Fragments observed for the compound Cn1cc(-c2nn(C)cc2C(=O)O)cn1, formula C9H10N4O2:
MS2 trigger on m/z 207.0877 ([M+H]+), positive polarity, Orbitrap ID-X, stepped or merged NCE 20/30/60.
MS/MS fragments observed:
peak 42.0337 16, peak 54.0335 2, peak 65.0382 3, peak 93.0443 2 = C5H5N2+, peak 119.0600 2, peak 120.0552 12, peak 121.0393 3, peak 135.0549 3, peak 148.0502 15, peak 162.0659 5, peak 174.0534 4 = C8H6N4O+, peak 189.0768 100 = C9H9N4O+, peak 207.0874 65 = C9H11N4O2+
